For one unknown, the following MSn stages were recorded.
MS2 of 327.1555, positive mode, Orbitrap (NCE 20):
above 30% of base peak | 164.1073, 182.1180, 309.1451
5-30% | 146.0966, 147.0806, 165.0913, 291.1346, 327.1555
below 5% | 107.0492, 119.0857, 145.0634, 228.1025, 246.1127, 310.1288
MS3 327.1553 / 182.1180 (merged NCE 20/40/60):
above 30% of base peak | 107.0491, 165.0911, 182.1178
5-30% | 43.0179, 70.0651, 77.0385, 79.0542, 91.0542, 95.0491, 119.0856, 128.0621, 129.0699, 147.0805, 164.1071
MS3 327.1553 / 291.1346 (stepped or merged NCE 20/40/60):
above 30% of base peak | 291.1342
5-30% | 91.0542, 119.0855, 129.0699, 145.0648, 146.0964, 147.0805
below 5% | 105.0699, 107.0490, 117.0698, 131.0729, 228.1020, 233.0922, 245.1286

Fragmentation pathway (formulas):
C15H23N2O6+, minus C5H7NO4 gives C10H16NO2+
C15H23N2O6+, minus H4O2 gives C15H19N2O4+
Adduct: [M+H]+
Formula: C15H22N2O6
Class: Amino acids, peptides, and analogues
Smiles: C(O)(CC(N)C(=O)NC(C)C(O)C12CC1CC=CC2=O)C(=O)O
